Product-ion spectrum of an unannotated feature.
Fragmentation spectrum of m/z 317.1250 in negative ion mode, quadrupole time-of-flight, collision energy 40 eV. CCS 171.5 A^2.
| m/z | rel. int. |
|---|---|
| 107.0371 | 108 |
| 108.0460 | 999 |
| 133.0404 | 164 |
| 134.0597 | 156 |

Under [M-H]-, neutral M equals 317.1250 + 1.0073 = 318.1323 Da.
Accurate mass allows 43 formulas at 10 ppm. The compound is C15H18N4O4 (-1.7 ppm, 9 rings plus double bonds).
Candidate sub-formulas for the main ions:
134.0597 C8H8NO-, loss of C7H9N3O3
133.0404 C7H5N2O-, loss of C8H12N2O3
108.0460 C6H6NO-, loss of C9H11N3O3
Observed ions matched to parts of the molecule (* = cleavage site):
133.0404 *NC(=O)c1ccc(*)nc1C
108.0460 *c1ccc(O)nc1C
The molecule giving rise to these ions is Cc1nc(O)ccc1C(=O)NC1COCC1Oc1cnn(C)c1 (C15H18N4O4).
